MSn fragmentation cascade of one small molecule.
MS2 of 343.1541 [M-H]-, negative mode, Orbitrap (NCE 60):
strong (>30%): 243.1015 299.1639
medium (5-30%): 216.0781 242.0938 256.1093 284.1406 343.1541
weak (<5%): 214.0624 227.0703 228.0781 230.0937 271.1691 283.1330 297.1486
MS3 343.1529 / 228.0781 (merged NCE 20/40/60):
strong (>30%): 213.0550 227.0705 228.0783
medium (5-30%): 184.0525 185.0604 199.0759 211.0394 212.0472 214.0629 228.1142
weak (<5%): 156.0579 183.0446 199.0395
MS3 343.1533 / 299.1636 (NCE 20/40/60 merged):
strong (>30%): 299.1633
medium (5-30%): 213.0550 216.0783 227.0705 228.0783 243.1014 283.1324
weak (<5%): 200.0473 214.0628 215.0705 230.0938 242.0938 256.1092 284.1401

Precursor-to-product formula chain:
C20H23O5-, minus C6H11O2 gives C14H12O3-
C20H23O5-, minus CO2 gives C19H23O3-
What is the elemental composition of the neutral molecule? C20H24O5
Q: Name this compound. Galdosol
Enter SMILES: CC(C)c1cc2c(c(O)c1O)C13CCCC(C)(C)C1C(OC3=O)C2=O
Associated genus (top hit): Salvia
